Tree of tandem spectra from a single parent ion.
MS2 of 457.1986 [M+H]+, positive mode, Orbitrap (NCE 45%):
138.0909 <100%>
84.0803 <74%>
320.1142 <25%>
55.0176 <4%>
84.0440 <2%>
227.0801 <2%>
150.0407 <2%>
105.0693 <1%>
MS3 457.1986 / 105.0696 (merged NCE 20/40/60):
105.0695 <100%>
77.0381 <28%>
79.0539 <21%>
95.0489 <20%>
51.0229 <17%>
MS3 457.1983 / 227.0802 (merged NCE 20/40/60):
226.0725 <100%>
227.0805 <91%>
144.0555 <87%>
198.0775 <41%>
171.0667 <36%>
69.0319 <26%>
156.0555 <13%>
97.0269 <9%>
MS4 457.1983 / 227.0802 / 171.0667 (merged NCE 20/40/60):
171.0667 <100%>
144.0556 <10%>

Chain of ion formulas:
C25H25N6O3+, minus C14H16NO2 gives C11H9N5O+
{"formula": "C25H24N6O3", "smiles": "C=CC(=O)N1CCCC(n2c(=O)n(-c3ccc(Oc4ccccc4)cc3)c3c(N)ncnc32)C1"}
